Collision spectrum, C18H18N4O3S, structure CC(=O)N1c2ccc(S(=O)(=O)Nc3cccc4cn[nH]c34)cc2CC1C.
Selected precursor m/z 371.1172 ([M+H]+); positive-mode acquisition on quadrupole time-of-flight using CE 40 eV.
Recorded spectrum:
104.050 43
105.046 26
105.057 24
118.066 23
132.056 75
133.064 999
148.076 66
174.092 84
263.129 24
Ion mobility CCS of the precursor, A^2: 183.1
